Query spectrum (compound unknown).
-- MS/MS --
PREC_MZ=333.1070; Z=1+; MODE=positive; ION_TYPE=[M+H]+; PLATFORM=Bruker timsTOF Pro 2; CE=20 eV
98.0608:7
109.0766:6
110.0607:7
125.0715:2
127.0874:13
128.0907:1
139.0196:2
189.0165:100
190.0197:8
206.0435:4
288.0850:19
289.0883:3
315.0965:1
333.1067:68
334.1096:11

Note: [M+H]+ assumed; M = 333.1070 - 1.0073 = 332.0997 Da.
Mass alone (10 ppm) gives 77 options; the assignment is C14H15F3N2O4, error +4.0 ppm, RDBE 7.
Product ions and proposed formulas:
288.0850 C13H13F3NO3+, loss of formamide (or NH3 + CO) (CH3NO)
206.0435 C8H7F3NO2+, loss of C6H9NO2
189.0165 C8H4F3O2+, loss of C6H12N2O2
127.0874 C6H11N2O+, loss of C8H5F3O3
98.0608 C5H8NO+, loss of C9H8F3NO3
Q: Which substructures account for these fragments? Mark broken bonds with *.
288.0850 *C1(O)CCN(C(=O)c2ccc(OC(F)F)cc2F)CC1
206.0435 *N(*)C(=O)c1ccc(OC(F)F)cc1F
189.0165 *C(=O)c1ccc(OC(F)F)cc1F
127.0874 *N1CCC(*)(C(N)=O)CC1
Everything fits NC(=O)C1(O)CCN(C(=O)c2ccc(OC(F)F)cc2F)CC1, a C14H15F3N2O4 molecule.
